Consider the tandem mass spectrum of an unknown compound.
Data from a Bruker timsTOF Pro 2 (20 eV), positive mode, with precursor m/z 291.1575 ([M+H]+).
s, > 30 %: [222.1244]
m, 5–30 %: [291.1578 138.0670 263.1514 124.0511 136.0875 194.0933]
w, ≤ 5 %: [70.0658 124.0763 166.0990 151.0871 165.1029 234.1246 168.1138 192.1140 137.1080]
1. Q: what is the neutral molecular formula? C13H18N6O2
2. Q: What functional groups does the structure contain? amide; pyrrolidine
3. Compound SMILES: CCc1nc(C2CCCN2C(=O)CCn2ccnn2)no1
4. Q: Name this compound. 1-[2-(5-ethyl-1,2,4-oxadiazol-3-yl)pyrrolidin-1-yl]-3-(1H-1,2,3-triazol-1-yl)propan-1-one
